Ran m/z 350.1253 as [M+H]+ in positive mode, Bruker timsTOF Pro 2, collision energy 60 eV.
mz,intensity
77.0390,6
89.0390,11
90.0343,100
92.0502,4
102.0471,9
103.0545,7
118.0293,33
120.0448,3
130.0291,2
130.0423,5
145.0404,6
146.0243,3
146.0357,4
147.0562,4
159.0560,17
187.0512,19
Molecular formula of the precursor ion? C18H16N5O3+
Assign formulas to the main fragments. 187.0512 C10H7N2O2+; 159.0560 C9H7N2O+; 118.0293 C7H4NO+; 90.0343 C6H4N+; 89.0390 C7H5+
Identify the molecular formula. C18H15N5O3
Q: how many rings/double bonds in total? 14
Key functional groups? amide, benzene ring, furan, pyrimidine
Library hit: N-{5,6-dimethylfuro[2,3-d]pyrimidin-4-yl}-4-(5-methyl-1,3,4-oxadiazol-2-yl)benzamide
Putative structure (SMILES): Cc1nnc(-c2ccc(C(=O)Nc3ncnc4oc(C)c(C)c34)cc2)o1
